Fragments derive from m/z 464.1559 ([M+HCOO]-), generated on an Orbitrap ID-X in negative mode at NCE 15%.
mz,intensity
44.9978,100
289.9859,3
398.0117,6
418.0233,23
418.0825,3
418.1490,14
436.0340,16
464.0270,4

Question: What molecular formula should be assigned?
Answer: C20H20F3N5O2
Question: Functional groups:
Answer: amide; secondary amine; benzene ring; pyridine; imidazole; aryl fluoride
Question: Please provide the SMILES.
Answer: CC(NCc1nc2ccc(Oc3cc(F)c(F)c(F)c3)nc2n1C1CCC1)C(N)=O
